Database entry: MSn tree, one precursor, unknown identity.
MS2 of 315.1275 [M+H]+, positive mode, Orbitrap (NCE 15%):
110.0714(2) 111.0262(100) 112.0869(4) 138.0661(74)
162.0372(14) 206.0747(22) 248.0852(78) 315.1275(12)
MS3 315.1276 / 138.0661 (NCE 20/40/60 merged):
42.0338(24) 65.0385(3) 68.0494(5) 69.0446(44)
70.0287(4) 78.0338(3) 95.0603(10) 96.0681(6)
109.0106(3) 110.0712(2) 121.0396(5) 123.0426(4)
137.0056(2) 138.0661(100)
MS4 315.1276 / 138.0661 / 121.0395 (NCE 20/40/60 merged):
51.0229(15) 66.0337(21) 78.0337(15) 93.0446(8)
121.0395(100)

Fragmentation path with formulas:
C16H19N4OS+, minus C10H11NS gives C6H8N3O+, minus H3N gives C6H5N2O+
- Candidate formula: C16H18N4OS
- Structure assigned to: EiM08-39301
- Any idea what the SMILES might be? Cc1n[nH]c(C)c1NC(=O)CC(c1ccsc1)n1cccc1
